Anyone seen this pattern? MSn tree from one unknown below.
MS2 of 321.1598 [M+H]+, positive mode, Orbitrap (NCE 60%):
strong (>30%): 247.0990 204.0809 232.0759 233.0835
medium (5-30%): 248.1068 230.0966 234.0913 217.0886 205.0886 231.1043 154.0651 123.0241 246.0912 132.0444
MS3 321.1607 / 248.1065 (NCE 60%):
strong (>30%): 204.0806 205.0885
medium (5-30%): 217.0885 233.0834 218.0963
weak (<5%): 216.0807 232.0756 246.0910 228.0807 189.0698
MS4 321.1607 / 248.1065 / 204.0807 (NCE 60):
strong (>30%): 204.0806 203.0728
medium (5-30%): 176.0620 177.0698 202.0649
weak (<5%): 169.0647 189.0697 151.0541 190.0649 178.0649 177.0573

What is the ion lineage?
C20H21N2O2+, minus C3H7NO gives C17H14NO+, minus C2H4O gives C15H10N+
1. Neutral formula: C20H20N2O2
2. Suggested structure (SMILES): COc1cccc(-c2[nH]c3ccccc3c2C2CCC(=O)N2C)c1
